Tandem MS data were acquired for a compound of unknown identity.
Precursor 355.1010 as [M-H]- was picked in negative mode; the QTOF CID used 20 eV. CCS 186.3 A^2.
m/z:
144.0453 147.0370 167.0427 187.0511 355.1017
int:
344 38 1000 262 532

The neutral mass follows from [M-H]- as 355.1010 + 1.0073 = 356.1083 Da.
Elemental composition C18H14F2N4O2 (-0.6 ppm, RDBE 13), picked from 101 formulas within 10 ppm.
Annotated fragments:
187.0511 C10H7N2O2-, loss of C8H6F2N2
167.0427 C8H5F2N2-, loss of C10H8N2O2
144.0453 C9H6NO-, loss of C9H7F2N3O
Give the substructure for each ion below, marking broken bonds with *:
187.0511 *C(=O)NCc1ccc2c(c1)CC(=O)N2
167.0427 *c1c(C(F)F)nc2ccccn12
144.0453 *Cc1ccc2c(c1)CC(=O)N2
Name: 2-(difluoromethyl)-N-[(2-oxo-2,3-dihydro-1H-indol-5-yl)methyl]imidazo[1,2-a]pyridine-3-carboxamide; Formula: C18H14F2N4O2; SMILES: O=C1Cc2cc(CNC(=O)c3c(C(F)F)nc4ccccn34)ccc2N1
